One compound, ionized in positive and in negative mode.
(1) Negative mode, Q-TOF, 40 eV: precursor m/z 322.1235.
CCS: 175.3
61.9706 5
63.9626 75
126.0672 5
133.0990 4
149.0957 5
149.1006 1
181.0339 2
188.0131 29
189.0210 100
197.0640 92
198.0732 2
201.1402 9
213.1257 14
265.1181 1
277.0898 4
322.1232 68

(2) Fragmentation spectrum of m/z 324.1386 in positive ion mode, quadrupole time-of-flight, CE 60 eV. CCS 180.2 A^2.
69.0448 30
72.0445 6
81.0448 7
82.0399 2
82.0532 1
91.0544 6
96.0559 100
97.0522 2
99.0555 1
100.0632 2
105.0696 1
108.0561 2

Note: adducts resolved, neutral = 323.1308 from 322.1235 as [M-H]-; 323.1313 from 324.1386 as [M+H]+.
{"formula": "C15H21N3O3S", "fragments": "from the [M-H]- precursor, 197.0640 C10H13O2S-, 189.0210 C5H7N3O3S-, 188.0131 C5H6N3O3S-, 126.0672 C5H8N3O-, 63.9626 O2S-", "smiles": "C(CO)n1cc(NS(=O)(=O)c2ccccc2C(C)(C)C)cn1"}
